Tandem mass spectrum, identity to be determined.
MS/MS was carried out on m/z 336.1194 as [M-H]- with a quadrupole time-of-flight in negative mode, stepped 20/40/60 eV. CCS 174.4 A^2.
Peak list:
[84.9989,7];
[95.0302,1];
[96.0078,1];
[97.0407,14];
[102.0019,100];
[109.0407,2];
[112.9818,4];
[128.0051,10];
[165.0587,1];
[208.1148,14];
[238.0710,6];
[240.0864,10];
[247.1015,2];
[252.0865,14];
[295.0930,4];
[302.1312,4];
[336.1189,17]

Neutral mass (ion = [M-H]-): 336.1194 + 1.0073 = 337.1267 Da.
formula_candidates=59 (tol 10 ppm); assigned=C16H20FN3O2S; error=+1.9 ppm; rdbe=8
Explaining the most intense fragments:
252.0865 C13H15FNOS-, loss of C3H4N2O
240.0864 C12H15FNOS-, loss of C4H4N2O
208.1148 C12H15FNO-, loss of C4H4N2OS
128.0051 C4H4N2OS-, loss of C12H15FNO
102.0019 C3H4NOS-, loss of C13H15FN2O
97.0407 C4H5N2O-, loss of C12H14FNOS
84.9989 C3H3NS-, loss of C13H16FN2O2
The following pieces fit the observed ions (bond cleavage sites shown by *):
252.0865 *CSCC(=O)NC(c1ccc(F)cc1)C(C)C
240.0864 *SCC(=O)NC(c1ccc(F)cc1)C(C)C
208.1148 *CC(=O)NC(c1ccc(F)cc1)C(C)C
128.0051 *SCc1nc(C)no1
Spectrum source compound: Cc1noc(CSCC(=O)NC(c2ccc(F)cc2)C(C)C)n1, C16H20FN3O2S.
